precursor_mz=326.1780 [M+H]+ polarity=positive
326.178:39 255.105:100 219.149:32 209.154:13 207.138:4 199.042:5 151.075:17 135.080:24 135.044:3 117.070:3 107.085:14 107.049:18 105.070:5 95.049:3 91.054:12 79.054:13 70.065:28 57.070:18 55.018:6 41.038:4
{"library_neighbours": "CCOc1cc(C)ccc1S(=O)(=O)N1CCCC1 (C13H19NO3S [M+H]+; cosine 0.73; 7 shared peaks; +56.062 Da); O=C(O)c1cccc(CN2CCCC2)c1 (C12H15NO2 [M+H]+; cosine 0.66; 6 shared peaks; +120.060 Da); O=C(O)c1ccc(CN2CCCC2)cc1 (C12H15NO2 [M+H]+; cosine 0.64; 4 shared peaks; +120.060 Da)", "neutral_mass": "325.1712", "candidate_formulas": "C17H27NO3S (-1.4 ppm), C10H21F6N5 (+1.9 ppm), C14H25F2NO5 (+2.0 ppm), C10H27N7OS2 (-3.5 ppm); 12 CHNOPSFCl formulas within 5 ppm", "formula": "C17H27NO3S", "fragments": "255.105 C13H19O3S+; 135.080 C9H11O+; 107.085 C8H11+; 70.065 C4H8N+; 57.070 C4H9+", "smiles": "c1(S(=O)(=O)N2CCCC2)ccc(OCCCC)c(C(C)C)c1", "name": "butyl 2-isopropyl-4-(1-pyrrolidinylsulfonyl)phenyl ether", "instrument": "Orbitrap ID-X", "collision_energy": "NCE 20/30/60 merged"}
